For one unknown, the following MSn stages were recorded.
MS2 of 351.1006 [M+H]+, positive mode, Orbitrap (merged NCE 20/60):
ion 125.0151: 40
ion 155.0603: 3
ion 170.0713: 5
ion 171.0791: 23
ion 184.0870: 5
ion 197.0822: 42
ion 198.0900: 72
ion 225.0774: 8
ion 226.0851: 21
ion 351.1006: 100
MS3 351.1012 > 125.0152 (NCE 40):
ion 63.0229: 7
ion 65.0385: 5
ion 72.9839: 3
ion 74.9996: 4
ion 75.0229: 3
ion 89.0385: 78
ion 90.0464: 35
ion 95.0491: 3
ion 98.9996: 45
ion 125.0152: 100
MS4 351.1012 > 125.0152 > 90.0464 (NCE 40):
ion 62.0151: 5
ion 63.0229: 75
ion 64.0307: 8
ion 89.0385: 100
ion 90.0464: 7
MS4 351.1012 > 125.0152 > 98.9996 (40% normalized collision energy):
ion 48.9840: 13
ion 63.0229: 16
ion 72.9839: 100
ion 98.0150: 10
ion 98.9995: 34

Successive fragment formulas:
C19H16ClN4O+ -(C12H10N4O)-> C7H6Cl+ -(Cl)-> C7H6+
C19H16ClN4O+ -(C12H10N4O)-> C7H6Cl+ -(C2H2)-> C5H4Cl+
FORMULA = C19H15ClN4O
SMILES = Nc1n[nH]c2cc(-c3ccc(=O)n(Cc4cccc(Cl)c4)c3)ccc12
